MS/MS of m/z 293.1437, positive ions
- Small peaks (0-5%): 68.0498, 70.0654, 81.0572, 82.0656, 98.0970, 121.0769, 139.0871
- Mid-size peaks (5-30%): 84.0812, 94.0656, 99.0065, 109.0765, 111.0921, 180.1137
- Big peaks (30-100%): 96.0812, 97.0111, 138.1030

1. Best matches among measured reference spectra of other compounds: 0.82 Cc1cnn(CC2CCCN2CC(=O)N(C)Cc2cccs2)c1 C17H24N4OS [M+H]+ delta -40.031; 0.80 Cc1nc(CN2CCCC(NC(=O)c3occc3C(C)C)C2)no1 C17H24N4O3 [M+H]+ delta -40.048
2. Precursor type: [M+H]+
3. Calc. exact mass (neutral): 292.1358
4. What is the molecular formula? C14H20N4OS
5. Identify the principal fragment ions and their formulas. 180.1137 C9H14N3O+; 138.1030 C7H12N3+; 111.0921 C6H11N2+; 109.0765 C6H9N2+; 97.0111 C5H5S+; 96.0812 C6H10N+; 94.0656 C6H8N+; 84.0812 C5H10N+
6. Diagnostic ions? 84.0812 = tetrahydropyridinium (piperidine type)
7. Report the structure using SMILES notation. c1csc(CNC2CCCN(Cc3noc(C)n3)C2)c1
8. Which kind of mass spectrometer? Bruker timsTOF Pro 2
9. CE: 40 eV
10. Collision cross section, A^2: 165.4
